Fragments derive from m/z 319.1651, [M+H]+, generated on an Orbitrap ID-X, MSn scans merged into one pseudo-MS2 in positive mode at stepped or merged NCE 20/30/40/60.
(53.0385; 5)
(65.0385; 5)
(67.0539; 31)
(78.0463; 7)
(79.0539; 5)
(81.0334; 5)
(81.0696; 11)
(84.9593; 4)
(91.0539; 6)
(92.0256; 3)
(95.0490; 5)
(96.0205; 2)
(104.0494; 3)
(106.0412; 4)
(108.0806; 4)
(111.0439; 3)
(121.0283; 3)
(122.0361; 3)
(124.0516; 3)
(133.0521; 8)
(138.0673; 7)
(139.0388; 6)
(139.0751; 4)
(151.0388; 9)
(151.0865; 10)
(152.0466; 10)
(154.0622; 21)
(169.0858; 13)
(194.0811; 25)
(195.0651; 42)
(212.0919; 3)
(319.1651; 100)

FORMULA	C17H22N2O4
PRECURSOR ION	C17H23N2O4+
FRAGMENTS	195.0651 C10H11O4+; 194.0811 C10H12NO3+; 67.0539 C5H7+
SMILES	COc1cc(C(=O)NN=C2CC3CCC2C3)cc(OC)c1OC
